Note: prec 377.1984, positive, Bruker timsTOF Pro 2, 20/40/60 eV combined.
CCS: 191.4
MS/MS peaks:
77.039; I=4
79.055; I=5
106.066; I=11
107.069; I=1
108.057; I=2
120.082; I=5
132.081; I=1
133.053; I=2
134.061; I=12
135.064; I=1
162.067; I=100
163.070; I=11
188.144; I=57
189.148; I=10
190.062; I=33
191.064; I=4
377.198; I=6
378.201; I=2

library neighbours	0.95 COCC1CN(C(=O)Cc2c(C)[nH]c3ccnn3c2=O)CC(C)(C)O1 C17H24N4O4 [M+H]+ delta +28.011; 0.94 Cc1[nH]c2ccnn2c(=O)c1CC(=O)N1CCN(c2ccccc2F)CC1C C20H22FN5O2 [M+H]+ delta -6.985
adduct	[M+H]+
neutral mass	376.1899
candidate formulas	C15H29F4N2O2P (+2.2 ppm), C22H24N4O2 (+3.2 ppm), C14H25F5N4O2 (+3.6 ppm), C27H24N2 (-7.5 ppm); 65 CHNOPSFCl formulas within 10 ppm
formula	C22H24N4O2
groups	amide, benzene ring, pyrazole, pyrimidine
smiles	Cc1[nH]c2ccnn2c(=O)c1CC(=O)N1c2ccccc2C2(C)CCCCC12
